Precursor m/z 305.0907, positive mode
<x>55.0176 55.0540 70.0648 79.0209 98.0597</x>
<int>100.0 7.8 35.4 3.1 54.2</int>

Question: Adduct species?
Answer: [M+H]+
Question: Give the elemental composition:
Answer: C13H12F4N2O2
Question: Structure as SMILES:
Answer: FC(F)(F)c1cc(NC(=O)C2CCCC(=O)N2)ccc1F
Question: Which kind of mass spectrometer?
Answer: Orbitrap ID-X
Question: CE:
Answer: 60% (normalized)
